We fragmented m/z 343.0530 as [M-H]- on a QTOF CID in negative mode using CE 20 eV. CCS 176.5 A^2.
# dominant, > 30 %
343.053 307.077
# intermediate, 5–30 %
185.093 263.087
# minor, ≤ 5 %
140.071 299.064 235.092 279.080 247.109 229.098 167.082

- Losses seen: ClH (hydrogen chloride) to 307.077; CO2 (carbon dioxide) to 299.064
- What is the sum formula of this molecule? C14H17ClN2O4S
- Proposed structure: c1cc(CC(=O)NC2CCCCN(CC(=O)O)C2=O)sc1Cl
